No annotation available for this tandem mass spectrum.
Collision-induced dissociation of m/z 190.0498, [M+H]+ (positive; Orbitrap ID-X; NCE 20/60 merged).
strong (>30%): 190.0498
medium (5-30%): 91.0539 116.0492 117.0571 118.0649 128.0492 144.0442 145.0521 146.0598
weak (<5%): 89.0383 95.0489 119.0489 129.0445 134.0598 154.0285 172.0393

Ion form [M+H]+; neutral M computed as 190.0498 - 1.0073 = 189.0425.
Mass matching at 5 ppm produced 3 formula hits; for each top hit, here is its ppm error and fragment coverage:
C10H7NO3 -0.4 ppm, 96%
C8H9F2NS +0.8 ppm, 45%
C5H8ClN5O +4.2 ppm, 0%
No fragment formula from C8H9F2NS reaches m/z 146.0598, yet C10H7NO3 explains it as C9H8NO+.
The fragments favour C10H7NO3 (-0.4 ppm; RDBE 8).
Sub-formulas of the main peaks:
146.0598 C9H8NO+, loss of carbon dioxide (CO2)
128.0492 C9H6N+, loss of CH2O3
118.0649 C8H8N+, loss of C2O3
117.0571 C8H7N+, loss of C2HO3
116.0492 C8H6N+, loss of C2H2O3
So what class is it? Quinoline carboxylic acids
Annotation: C(=O)(O)c1ccc(O)c2ncccc12, C10H7NO3
